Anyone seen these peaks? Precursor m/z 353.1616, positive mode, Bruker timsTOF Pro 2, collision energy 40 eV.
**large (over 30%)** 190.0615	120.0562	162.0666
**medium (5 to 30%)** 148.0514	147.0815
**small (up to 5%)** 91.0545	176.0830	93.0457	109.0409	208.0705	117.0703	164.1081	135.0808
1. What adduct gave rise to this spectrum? [M+H]+
2. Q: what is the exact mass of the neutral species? 352.1535
3. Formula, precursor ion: C19H21N4O3+
4. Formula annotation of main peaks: 190.0615 C9H8N3O2+, 162.0666 C8H8N3O+, 148.0514 C7H6N3O+, 147.0815 C10H11O+, 120.0562 C6H6N3+
5. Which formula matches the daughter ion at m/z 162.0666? C8H8N3O+
6. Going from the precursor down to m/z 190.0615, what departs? C10H13NO
7. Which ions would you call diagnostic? 91.0545 = benzyl/tropylium
8. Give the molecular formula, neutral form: C19H20N4O3
9. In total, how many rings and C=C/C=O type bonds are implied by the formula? 12
10. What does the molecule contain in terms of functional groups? amide; methoxy; benzene ring; pyrazole
11. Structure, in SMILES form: COc1cccc2c1CN(C(=O)c1nc(-c3cnn(C)c3)oc1C)CC2
